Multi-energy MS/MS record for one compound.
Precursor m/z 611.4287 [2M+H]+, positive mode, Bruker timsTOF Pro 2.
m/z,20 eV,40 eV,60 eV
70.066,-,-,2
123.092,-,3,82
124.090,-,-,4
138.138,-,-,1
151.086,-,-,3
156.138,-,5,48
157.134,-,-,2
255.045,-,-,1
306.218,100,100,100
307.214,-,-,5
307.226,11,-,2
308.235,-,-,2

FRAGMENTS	306.218 C17H28N3O2+, 156.138 C9H18NO+, 123.092 C7H11N2+
FORMULA	C17H27N3O2
NAME	2-(3,5-dimethyl-1H-pyrazol-4-yl)-1-[3-(oxan-4-yl)pyrrolidin-1-yl]propan-1-one
SMILES	C(=O)(C(C)c1c(C)n[nH]c1C)N1CCC(C2CCOCC2)C1
